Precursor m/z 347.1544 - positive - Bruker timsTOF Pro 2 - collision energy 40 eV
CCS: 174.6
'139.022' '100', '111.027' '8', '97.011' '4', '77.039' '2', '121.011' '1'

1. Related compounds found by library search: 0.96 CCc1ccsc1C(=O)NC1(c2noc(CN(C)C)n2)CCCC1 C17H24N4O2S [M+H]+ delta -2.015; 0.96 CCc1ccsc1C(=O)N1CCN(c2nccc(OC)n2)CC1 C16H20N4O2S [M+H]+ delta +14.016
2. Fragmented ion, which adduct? [M+H]+
3. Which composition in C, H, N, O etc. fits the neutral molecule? C17H22N4O2S
4. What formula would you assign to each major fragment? 139.022 C7H7OS+; 111.027 C6H7S+; 97.011 C5H5S+
5. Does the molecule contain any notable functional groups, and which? amide, methoxy, thiophene, pyrimidine
6. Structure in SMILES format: CCc1ccsc1C(=O)N1CCCN(c2nccc(OC)n2)CC1
